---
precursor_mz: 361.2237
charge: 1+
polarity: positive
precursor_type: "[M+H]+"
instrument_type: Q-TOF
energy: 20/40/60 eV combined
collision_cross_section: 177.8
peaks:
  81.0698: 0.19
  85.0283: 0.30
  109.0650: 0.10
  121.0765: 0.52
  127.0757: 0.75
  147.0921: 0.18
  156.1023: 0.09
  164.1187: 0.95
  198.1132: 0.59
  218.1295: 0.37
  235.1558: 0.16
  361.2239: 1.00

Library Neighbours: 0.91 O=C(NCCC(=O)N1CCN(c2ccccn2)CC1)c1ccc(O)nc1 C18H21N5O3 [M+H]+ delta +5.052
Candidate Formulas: C19H28N4O3 (+0.8 ppm), C16H32ClF3N2O (+2.5 ppm), C15H24N10O (+8.2 ppm), C16H32N4O3S (-8.6 ppm); 29 CHNOPSFCl formulas within 10 ppm
Formula: C19H28N4O3
Precursor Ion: C19H29N4O3+
Fragments: 198.1132 C10H16NO3+, 164.1187 C9H14N3+, 127.0757 C7H11O2+
Smiles: O=C(CCC1CCCO1)NCCC(=O)N1CCN(c2ccccn2)CC1
